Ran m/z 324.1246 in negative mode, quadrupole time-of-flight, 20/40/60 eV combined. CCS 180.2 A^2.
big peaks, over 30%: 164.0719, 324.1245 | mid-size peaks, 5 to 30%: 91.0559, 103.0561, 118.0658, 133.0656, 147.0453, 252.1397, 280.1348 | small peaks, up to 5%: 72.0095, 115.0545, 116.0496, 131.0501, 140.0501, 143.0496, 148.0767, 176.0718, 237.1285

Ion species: [M-H]-. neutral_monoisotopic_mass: 325.1314. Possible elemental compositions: C19H19NO4 (+1.4 ppm), C11H20F5NO4 (+1.9 ppm), C7H19F4N7OS (+3.3 ppm), C13H21F2NO6 (-5.6 ppm), C13H28NO2PS2 (+6.1 ppm); 45 CHNOPSFCl formulas within 10 ppm. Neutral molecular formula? C19H19NO4. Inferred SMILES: O=C(CC1OCc2ccccc21)NC(Cc1ccccc1)C(=O)O.
